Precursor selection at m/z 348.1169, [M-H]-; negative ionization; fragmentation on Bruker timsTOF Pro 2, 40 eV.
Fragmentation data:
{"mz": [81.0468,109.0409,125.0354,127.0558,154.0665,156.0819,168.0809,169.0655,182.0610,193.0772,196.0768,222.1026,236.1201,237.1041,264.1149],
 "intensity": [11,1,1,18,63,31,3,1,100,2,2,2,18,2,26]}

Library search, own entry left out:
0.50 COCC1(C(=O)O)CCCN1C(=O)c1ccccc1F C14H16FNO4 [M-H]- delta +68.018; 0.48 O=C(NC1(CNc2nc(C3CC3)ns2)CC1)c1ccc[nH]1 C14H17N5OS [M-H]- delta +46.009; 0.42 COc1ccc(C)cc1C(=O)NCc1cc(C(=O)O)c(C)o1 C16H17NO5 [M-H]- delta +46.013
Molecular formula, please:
C17H17F2N3O3
What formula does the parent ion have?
C17H16F2N3O3-
Can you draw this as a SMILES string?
Cn1ncc(C(=O)O)c1C(=O)NCC1(c2ccccc2)CC(F)(F)C1
